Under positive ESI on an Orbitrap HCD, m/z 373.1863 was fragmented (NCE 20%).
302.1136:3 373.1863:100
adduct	[M+H]+
formula	C19H24N4O4
precursor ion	C19H25N4O4+
smiles	O=C(c1cc(=O)[nH]c(C2CC2)n1)N1CC2COCC2(C(=O)N2CCCC2)C1
